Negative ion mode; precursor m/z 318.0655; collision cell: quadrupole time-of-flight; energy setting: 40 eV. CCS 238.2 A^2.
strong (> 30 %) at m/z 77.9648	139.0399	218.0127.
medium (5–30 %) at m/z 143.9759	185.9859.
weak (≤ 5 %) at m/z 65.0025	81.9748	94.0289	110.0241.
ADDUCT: [M-H]-
FORMULA: C12H17NO7S
SMILES: COC(=O)c1cc(S(=O)(=O)NC(C)(C)CC(=O)O)oc1C
NAME: 3-[4-(methoxycarbonyl)-5-methylfuran-2-sulfonamido]-3-methylbutanoic acid
